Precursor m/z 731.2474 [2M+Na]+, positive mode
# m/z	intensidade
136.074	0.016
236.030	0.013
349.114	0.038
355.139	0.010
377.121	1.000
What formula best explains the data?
C16H17F3N4O2
Resolved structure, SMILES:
CN(CC1CC(O)C1)C(=O)c1cn(-c2ccccc2C(F)(F)F)nn1
MS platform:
Bruker timsTOF Pro 2
CE:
20/40/60 eV combined
CCS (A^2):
263.1
